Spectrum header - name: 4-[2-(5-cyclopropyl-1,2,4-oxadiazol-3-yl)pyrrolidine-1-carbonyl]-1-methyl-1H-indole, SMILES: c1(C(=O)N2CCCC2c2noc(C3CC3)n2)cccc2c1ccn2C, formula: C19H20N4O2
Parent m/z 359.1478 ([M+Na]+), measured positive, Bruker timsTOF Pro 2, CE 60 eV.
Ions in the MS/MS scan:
> 30 %: [130.066 [C9H8N+] 158.060 [C10H8NO+]]
5–30 %: [103.055 77.039 [C6H5+] 128.049 [C9H6N+]]
Ion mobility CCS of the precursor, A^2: 192.8
